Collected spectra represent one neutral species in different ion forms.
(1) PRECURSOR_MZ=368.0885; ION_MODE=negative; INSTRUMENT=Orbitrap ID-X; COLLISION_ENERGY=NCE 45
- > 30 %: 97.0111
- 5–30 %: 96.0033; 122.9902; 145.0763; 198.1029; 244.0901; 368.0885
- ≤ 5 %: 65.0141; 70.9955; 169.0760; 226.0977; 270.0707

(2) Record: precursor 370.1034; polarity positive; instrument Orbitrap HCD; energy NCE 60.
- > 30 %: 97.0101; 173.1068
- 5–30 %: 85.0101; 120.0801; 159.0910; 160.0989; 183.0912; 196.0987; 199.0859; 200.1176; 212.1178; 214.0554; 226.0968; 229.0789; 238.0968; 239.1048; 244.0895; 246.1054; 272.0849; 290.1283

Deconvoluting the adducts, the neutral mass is 369.0958 from 368.0885 as [M-H]-; 369.0961 from 370.1034 as [M+H]+.
Formula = C19H19N3OS2
Fragments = from the [M+H]+ precursor, 272.0849 C14H14N3OS+; 229.0789 C13H13N2S+; 212.1178 C13H14N3+; 196.0987 C13H12N2+; 97.0101 C5H5S+
Smiles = Cc1cccc(-n2nc3c(c2NC(=O)Cc2cccs2)CSC3)c1C
